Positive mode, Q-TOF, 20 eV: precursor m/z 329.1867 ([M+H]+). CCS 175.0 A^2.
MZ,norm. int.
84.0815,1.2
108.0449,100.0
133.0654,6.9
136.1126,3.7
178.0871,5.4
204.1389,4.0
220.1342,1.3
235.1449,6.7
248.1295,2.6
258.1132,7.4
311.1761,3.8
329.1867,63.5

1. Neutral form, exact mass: 328.1787
2. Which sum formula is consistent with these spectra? C19H24N2O3
3. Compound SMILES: C1(C)(C)CN(C(=O)c2cccn2C)CC(COc2ccccc2)O1
4. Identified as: 2,2-dimethyl-4-(1-methyl-1H-pyrrole-2-carbonyl)-6-(phenoxymethyl)morpholine
